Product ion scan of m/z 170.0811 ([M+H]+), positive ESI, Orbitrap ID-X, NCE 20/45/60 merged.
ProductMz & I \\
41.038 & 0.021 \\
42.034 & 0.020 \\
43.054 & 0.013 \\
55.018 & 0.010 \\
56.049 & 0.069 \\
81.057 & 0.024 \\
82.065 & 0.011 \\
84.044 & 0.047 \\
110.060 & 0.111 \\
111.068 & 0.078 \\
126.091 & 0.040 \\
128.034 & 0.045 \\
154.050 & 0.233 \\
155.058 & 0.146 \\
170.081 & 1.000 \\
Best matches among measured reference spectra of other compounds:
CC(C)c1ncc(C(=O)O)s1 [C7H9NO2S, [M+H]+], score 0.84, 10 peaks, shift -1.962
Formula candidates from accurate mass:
C8H11NO3 (-0.4 ppm), C6H13F2NS (+0.9 ppm)
Provide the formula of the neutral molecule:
C8H11NO3
What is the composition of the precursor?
C8H12NO3+
Can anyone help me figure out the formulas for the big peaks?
155.058 C7H9NO3+, 154.050 C7H8NO3+, 128.034 C5H6NO3+, 126.091 C7H12NO+, 111.068 C6H9NO+, 110.060 C6H8NO+, 84.044 C4H6NO+, 56.049 C3H6N+
Groups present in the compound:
carboxylic acid
Best-matching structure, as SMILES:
Cc1nc(C(C)C)oc1C(=O)O
